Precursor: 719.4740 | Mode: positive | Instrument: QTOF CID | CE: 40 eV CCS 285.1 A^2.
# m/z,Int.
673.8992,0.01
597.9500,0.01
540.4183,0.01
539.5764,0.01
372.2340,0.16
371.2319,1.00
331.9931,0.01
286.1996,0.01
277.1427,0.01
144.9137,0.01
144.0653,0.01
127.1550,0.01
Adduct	[2M+Na]+
Neutral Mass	348.2413
Formula	C20H32N2O3
Smiles	COc1cc(C)ccc1OCCC(=O)NC1CCN(CC(C)C)CC1
